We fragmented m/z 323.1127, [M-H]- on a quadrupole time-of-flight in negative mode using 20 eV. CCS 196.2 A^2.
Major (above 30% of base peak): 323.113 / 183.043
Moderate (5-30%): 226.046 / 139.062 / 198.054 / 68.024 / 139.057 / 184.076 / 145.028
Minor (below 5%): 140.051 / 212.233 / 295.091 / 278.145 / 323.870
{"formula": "C15H15F3N4O", "groups": "amide, benzene ring, trifluoromethyl", "smiles": "CC(C(=O)NC1CC1c1ccccc1C(F)(F)F)n1cncn1", "name": "2-(1H-1,2,4-triazol-1-yl)-N-{2-[2-(trifluoromethyl)phenyl]cyclopropyl}propanamide"}
